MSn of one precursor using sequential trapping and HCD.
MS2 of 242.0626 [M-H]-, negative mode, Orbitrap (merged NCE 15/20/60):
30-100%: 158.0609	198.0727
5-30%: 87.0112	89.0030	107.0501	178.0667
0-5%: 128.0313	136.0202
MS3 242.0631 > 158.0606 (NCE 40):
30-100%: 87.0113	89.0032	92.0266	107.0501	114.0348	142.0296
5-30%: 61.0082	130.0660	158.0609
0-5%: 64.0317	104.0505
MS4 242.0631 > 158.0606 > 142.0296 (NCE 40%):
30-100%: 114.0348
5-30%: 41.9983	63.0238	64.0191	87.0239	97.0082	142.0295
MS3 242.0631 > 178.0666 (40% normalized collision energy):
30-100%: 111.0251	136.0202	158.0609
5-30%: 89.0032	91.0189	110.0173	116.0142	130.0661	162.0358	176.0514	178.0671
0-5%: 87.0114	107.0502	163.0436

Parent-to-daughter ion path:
C11H10F2NO3- -(CH2F2O2)-> C10H8NO- -(CH4)-> C9H4NO-
C11H10F2NO3- -(CHFO2)-> C10H9FNO-
Formula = C11H11F2NO3
Name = 2,4-difluoro-5-(2-methylpropanamido)benzoic acid
Smiles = CC(C)C(=O)Nc1cc(C(=O)O)c(F)cc1F
